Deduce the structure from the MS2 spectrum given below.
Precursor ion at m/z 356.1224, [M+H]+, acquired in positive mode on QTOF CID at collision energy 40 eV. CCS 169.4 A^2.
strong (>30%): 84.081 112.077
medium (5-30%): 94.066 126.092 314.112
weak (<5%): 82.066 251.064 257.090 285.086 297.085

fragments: 314.112 C14H15F3N3O2+; 297.085 C14H12F3N2O2+; 285.086 C13H12F3N2O2+; 126.092 C7H12NO+; 112.077 C6H10NO+; 84.081 C5H10N+; 82.066 C5H8N+
neutral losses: C2H2O (ketene) to 314.112
formula: C16H16F3N3O3
rdbe: 9
groups: amide; benzene ring; piperidine; trifluoromethyl
name: 1-(3-{3-[2-(trifluoromethoxy)phenyl]-1,2,4-oxadiazol-5-yl}piperidin-1-yl)ethan-1-one
smiles: CC(=O)N1CCCC(c2nc(-c3ccccc3OC(F)(F)F)no2)C1
